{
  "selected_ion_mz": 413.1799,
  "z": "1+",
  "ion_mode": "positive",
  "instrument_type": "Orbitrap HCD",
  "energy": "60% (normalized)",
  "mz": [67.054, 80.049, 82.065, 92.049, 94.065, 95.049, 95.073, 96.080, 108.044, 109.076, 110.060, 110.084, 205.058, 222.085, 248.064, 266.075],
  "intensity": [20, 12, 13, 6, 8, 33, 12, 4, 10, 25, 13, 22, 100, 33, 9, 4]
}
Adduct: [M+H]+
Formula: C19H23F3N4O3
Smiles: c1(NC(=O)N2CCC(c3nnc(C(F)(F)F)o3)CC2)ccc(OCCCC)cc1
